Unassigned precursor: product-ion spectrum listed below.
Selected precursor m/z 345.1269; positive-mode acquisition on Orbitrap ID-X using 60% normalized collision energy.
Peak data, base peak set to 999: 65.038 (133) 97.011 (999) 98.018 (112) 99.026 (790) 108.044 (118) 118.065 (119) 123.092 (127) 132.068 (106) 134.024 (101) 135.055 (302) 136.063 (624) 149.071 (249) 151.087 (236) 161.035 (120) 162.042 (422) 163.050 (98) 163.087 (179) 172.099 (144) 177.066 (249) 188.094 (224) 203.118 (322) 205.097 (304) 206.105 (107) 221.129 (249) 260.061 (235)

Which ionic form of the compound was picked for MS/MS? [M+H]+. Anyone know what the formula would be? C18H20N2O3S. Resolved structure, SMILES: c1cc2c(cc1NC(=O)Cc1cccs1)N(C)C(=O)C(C)(C)CO2.
